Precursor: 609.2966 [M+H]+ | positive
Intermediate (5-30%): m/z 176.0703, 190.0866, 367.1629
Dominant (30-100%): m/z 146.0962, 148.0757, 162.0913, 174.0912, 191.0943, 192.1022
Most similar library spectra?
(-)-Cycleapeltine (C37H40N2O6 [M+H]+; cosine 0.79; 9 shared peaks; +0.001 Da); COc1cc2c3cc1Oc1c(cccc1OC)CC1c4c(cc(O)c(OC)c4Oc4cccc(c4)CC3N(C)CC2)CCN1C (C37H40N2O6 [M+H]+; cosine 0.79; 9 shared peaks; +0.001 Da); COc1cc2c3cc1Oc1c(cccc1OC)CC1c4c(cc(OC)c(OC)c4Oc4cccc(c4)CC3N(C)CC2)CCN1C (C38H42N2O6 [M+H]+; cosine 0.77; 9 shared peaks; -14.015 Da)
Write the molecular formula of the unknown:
C37H40N2O6
Assigned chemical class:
Lignans, neolignans and related compounds
Elucidated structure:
COc1ccc2cc1Oc1ccc(cc1)CC1c3cc(c(OC)cc3CCN1C)Oc1c(O)c(OC)cc3c1C(C2)N(C)CC3
State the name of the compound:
Fangchinoline
Organism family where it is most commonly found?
Menispermaceae
MS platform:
Orbitrap ID-X
CE:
60% (normalized)
